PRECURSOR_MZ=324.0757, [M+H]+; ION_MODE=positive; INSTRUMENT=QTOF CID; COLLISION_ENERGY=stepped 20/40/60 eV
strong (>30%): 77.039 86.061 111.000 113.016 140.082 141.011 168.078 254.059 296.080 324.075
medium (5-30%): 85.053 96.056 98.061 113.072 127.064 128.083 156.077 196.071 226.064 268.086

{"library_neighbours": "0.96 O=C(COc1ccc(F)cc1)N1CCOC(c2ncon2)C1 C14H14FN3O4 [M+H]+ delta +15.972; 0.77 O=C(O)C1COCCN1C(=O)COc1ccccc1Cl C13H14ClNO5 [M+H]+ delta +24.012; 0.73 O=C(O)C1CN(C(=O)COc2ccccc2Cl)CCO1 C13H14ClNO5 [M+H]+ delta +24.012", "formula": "C14H14ClN3O4", "precursor_ion": "C14H15ClN3O4+", "neutral_losses": "CO (carbon monoxide) to 296.080", "diagnostic_ions": "77.039 = phenyl", "smiles": "c1cccc(OCC(=O)N2CCOC(c3ncon3)C2)c1Cl", "name": "2-(2-chlorophenoxy)-1-[2-(1,2,4-oxadiazol-3-yl)morpholin-4-yl]ethan-1-one"}
